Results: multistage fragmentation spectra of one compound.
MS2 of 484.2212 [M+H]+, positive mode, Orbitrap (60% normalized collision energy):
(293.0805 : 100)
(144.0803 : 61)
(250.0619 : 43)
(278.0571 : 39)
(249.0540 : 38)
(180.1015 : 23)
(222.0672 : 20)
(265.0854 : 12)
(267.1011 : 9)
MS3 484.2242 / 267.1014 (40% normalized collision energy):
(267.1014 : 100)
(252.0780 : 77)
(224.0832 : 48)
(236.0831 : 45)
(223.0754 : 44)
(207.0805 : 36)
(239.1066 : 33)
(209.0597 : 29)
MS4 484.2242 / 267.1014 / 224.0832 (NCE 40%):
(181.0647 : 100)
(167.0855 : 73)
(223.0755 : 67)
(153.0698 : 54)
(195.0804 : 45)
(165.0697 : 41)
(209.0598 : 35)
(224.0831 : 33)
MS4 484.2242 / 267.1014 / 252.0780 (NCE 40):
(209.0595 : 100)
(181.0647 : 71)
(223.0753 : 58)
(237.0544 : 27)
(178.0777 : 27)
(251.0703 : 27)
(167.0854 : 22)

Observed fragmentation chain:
C29H30N3O4+, minus C12H15N3O gives C17H15O3+, minus C2H3O gives C15H12O2+
C29H30N3O4+, minus C12H15N3O gives C17H15O3+, minus CH3 gives C16H12O3+
1. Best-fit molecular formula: C29H29N3O4
2. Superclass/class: Organoheterocyclic compounds > Isoquinolines and derivatives > Isoquinolones and derivatives
3. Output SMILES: c12ccccc1C(=O)N(C)C(c1ccc(OC)c(OC)c1)C2C(=O)NCCc1c[nH]c2ccccc12
